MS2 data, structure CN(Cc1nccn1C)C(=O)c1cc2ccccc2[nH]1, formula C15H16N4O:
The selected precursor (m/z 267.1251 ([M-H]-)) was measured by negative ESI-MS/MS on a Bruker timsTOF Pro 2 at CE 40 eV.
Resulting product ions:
strong (>30%): 115.0430 [C8H5N-] 116.0502 [C8H6N-]
medium (5-30%): 92.0262 108.0579 [C5H6N3-] 144.0449 [C9H6NO-] 173.0726 [C10H9N2O-] 224.0841 [C13H10N3O-]
weak (<5%): 121.0422 [C6H5N2O-] 143.0356
